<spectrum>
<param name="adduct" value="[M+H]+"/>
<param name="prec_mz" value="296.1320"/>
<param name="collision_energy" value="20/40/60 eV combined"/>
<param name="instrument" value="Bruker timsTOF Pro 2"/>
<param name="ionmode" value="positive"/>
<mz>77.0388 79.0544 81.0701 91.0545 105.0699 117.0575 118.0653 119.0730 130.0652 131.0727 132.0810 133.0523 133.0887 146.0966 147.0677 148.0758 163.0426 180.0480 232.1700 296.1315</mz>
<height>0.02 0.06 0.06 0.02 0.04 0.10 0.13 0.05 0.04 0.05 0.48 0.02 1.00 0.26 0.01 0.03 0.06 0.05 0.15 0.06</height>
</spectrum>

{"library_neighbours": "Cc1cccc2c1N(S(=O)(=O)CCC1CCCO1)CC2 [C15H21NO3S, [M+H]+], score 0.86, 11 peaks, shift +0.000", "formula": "C15H21NO3S", "precursor_ion": "C15H22NO3S+", "groups": "aniline nitrogen; sulfonamide; benzene ring", "smiles": "Cc1ccc2c(c1)N(S(=O)(=O)CCC1CCCO1)CC2"}
